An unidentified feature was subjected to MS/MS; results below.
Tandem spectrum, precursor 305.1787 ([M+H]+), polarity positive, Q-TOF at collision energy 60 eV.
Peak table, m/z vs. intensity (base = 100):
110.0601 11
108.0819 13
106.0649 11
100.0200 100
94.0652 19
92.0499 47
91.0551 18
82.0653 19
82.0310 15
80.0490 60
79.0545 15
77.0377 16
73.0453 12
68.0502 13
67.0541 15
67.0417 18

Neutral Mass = 304.1711
Precursor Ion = C13H23F2N4O2+
Fragments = 106.0649 C7H8N+, 79.0545 C6H7+, 68.0502 C4H6N+, 67.0541 C5H7+, 67.0417 C4H5N+
Formula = C13H22F2N4O2
Rdbe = 4
Groups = amide, alcohol
Smiles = CCC(CC)CN(CC)C(=O)c1cn(C(F)(F)CO)nn1
